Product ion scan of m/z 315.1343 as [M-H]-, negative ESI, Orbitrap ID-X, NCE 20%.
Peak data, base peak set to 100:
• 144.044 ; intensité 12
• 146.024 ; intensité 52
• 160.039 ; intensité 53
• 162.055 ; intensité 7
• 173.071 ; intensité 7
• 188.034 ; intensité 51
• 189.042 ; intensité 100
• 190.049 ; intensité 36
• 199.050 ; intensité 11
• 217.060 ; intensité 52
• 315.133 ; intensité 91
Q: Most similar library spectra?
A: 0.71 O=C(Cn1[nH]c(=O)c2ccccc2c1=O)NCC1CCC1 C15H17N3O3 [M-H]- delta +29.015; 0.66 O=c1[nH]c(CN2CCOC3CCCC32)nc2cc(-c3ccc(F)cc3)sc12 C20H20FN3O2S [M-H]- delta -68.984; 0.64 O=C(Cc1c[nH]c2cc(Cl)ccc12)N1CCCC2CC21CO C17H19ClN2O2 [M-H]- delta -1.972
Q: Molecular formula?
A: C17H20N2O4
Q: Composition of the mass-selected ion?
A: C17H19N2O4-
Q: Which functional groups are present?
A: benzene ring
Q: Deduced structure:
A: O=c1[nH]n(CC2COC3(CCCCC3)O2)c(=O)c2ccccc12
